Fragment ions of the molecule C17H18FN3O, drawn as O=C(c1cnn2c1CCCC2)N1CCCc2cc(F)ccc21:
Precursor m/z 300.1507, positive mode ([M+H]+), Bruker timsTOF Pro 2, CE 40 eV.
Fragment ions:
82.0656:3.4, 121.0401:4.8, 121.0768:8.1, 124.0563:9.2, 135.0483:4.5, 136.0564:12.1, 149.0715:100.0, 150.0355:44.3, 152.0879:4.2, 160.0567:20.8, 178.0674:17.0, 300.1515:9.8
